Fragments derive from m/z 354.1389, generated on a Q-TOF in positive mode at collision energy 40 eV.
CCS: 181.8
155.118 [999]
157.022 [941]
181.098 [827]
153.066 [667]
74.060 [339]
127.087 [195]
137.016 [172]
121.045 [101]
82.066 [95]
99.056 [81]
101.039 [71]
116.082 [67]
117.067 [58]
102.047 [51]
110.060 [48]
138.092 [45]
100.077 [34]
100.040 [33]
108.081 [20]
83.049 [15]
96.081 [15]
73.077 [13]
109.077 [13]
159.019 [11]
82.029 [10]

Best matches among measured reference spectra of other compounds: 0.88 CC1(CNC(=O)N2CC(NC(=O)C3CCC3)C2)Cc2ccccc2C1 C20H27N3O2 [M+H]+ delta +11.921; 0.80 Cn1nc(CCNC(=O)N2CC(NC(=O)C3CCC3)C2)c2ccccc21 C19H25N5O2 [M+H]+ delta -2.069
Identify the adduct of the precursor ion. [M+H]+
What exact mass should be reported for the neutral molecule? 353.1306
From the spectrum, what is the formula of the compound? C17H21ClFN3O2
Structural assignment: CC(NC(=O)N1CC(NC(=O)C2CCC2)C1)c1c(F)cccc1Cl
